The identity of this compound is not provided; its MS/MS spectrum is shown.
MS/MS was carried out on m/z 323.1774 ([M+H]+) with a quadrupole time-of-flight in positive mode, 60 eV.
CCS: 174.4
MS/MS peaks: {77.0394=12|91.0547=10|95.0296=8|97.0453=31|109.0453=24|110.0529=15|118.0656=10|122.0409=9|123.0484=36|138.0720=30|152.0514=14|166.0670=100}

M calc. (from [M+H]+): 323.1774 - 1.0073 = 322.1701 Da
For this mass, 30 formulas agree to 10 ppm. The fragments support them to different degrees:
C17H23FN2O3 +2.6 ppm, 96%
C15H20F2N6 -5.1 ppm, 58%
C11H24FN6O2P +5.8 ppm, 58%
Highest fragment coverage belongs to C17H23FN2O3, which deviates by +2.6 ppm and has RDBE 7.
Assign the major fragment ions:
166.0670 C9H9FNO+, loss of C8H15NO2
152.0514 C8H7FNO+, loss of C9H17NO2
138.0720 C8H9FN+, loss of C9H15NO3
123.0484 C7H6FN+, loss of C10H18NO3
109.0453 C7H6F+, loss of C10H18N2O3; fluorobenzyl
97.0453 C6H6F+, loss of C11H18N2O3
91.0547 C7H7+, loss of C10H17FN2O3
Which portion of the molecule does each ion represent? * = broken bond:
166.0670 *C(=O)c1ccc(N(C)C)cc1F
138.0720 *c1ccc(N(C)C)cc1F
97.0453 *c1ccc(*)c(F)c1
Structure: CN(C)c1ccc(C(=O)NC2(CC(=O)O)CCCCC2)c(F)c1 (C17H23FN2O3).
